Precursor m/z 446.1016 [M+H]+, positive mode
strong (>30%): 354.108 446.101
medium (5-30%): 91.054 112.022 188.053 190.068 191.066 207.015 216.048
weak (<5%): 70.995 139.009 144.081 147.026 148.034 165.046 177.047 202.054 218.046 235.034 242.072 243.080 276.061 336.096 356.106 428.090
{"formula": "C21H20FN3O3S2", "fragments": "354.108 C19H17FN3OS+; 216.048 C12H10NOS+; 190.068 C11H12NS+; 188.053 C8H11FNOS+; 112.022 C5H6NS+", "diagnostic_ions": "91.054 = benzyl/tropylium", "smiles": "Cc1nc(Cc2ccccc2)sc1C(=O)Nc1ccc(F)c(N2CCCS2(=O)=O)c1", "instrument": "Bruker timsTOF Pro 2", "collision_energy": "stepped 20/40/60 eV", "ccs": "192.1"}
